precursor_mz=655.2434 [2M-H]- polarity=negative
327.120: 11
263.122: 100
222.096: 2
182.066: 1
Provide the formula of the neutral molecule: C15H21FN2O3S
Proposed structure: Cc1nc(CC(C)C)c(C(=O)N2CCC(CF)(C(=O)O)C2)s1
Compound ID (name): 3-(fluoromethyl)-1-[2-methyl-4-(2-methylpropyl)-1,3-thiazole-5-carbonyl]pyrrolidine-3-carboxylic acid
Which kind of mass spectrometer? Bruker timsTOF Pro 2
Which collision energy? 40 eV
CCS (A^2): 249.1
